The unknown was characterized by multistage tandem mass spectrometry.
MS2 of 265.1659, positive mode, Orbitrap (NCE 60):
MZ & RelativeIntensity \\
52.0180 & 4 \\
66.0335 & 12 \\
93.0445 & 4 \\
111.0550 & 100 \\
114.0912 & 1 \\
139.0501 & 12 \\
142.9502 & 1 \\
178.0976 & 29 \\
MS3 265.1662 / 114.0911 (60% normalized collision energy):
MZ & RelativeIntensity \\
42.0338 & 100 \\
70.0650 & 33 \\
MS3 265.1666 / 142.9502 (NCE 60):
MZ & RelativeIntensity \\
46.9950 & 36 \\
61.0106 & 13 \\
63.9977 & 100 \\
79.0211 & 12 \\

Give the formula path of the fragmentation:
C13H21N4O2+, minus C7H9N3O gives C6H12NO+
- Note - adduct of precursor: [M+H]+
- Formula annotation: C13H20N4O2
- Best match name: N,5-dimethyl-N-[2-(morpholin-4-yl)ethyl]pyrazine-2-carboxamide
- Identify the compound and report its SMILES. Cc1cnc(C(=O)N(C)CCN2CCOCC2)cn1
